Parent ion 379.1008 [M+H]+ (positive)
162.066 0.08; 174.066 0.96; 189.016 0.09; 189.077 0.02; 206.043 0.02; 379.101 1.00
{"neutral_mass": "378.0940", "formula": "C17H13F3N4O3", "fragments": "189.016 C8H4F3O2+, 174.066 C9H8N3O+, 162.066 C8H8N3O+", "smiles": "O=C(c1cccc(OC(F)(F)F)c1)N1CCc2nc3cc[nH]n3c(=O)c2C1", "name": "7-[3-(trifluoromethoxy)benzoyl]-5,6,7,8-tetrahydropyrazolo[1,5-a]pyrido[4,3-d]pyrimidin-9(1H)-one", "instrument": "Orbitrap ID-X", "collision_energy": "NCE 20%"}
